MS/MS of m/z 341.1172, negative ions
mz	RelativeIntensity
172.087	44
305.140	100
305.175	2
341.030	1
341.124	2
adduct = [M+Cl]-
candidate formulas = C14H23FO6 (-0.2 ppm), C18H18N4O (-0.9 ppm), C11H15FN10 (+4.2 ppm), C15H19FN4O2 (-4.6 ppm); 14 CHNOPSFCl formulas within 5 ppm
formula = C18H18N4O
precursor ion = C18H18ClN4O-
smiles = Cc1ccc(NC(=O)Nc2cc(C)nn2-c2ccccc2)cc1
instrument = Orbitrap ID-X
collision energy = NCE 15
